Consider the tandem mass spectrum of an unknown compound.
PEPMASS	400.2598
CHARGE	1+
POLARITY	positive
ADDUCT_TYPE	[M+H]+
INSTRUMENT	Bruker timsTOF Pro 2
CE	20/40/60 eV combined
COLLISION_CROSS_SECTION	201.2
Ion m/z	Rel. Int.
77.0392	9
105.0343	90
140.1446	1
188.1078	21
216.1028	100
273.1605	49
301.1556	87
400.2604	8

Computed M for [M+H]+: 400.2598 - 1.0073 = 399.2525
Accurate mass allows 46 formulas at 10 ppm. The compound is C23H33N3O3 (+0.8 ppm, 9 rings plus double bonds).
Fragment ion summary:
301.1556 C17H21N2O3+, loss of C6H13N
273.1605 C16H21N2O2+, loss of C7H13NO
216.1028 C13H14NO2+, loss of C10H20N2O
188.1078 C12H14NO+, loss of C11H20N2O2
105.0343 C7H5O+, loss of C16H29N3O2; benzoyl
77.0392 C6H5+, loss of C17H29N3O3; phenyl
Everything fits 2-[(1-benzoylpiperidin-3-yl)formamido]-N-(cyclopentylmethyl)-2-methylpropanamide, C23H33N3O3, SMILES CC(C)(NC(=O)C1CCCN(C(=O)c2ccccc2)C1)C(=O)NCC1CCCC1.
